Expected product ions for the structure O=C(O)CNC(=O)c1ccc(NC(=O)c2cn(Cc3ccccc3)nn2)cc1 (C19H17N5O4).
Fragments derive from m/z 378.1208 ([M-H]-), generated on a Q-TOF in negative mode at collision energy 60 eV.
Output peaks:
+++ (over 30%) | 92.051 [C6H6N-], 149.072 [C8H9N2O-], 186.054
++ (5 to 30%) | 65.998 [C3NO-], 91.044 [C6H5N-], 147.056 [C8H7N2O-], 157.040 [C9H5N2O-], 171.055 [C10H7N2O-], 187.051 [C10H7N2O2-], 214.063 [C11H8N3O2-]
+ (up to 5%) | 102.035 [C7H4N-], 118.029 [C7H4NO-], 128.050, 159.055 [C9H7N2O-], 214.069, 242.069 [C11H8N5O2-]
CCS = 189.8
